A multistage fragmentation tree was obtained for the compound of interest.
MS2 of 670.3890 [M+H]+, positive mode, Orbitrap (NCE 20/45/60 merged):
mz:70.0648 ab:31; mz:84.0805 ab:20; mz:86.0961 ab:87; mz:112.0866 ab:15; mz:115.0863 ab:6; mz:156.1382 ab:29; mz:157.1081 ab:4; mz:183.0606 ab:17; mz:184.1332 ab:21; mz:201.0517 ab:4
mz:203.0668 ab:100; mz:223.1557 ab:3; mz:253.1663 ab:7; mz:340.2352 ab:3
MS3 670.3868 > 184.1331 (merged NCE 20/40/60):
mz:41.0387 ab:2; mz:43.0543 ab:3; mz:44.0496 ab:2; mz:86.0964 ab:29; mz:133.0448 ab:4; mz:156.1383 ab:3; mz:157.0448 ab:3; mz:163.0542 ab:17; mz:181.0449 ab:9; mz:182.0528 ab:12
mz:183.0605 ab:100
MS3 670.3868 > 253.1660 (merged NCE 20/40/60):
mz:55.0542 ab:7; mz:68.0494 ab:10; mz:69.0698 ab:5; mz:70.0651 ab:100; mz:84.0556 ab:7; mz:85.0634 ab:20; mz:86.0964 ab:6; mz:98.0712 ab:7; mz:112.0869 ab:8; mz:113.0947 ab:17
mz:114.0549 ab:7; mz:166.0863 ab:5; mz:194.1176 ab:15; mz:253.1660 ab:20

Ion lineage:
C35H50F2N7O4+ -(C25H32F2N6O2)-> C10H18NO2+
C35H50F2N7O4+ -(C23H29F2N3O2)-> C12H21N4O2+
1. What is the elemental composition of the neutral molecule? C35H49F2N7O4
2. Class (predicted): Organic acids and derivatives > Carboxylic acids and derivatives > Amino acids, peptides, and analogues
3. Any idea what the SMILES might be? CCC(CC)(NC(=O)C(C)C)C(=O)NC(CCCN=C(N)N)C(=O)NC1(C(=O)NC(c2ccc(F)cc2)c2ccc(F)cc2)CCCC1
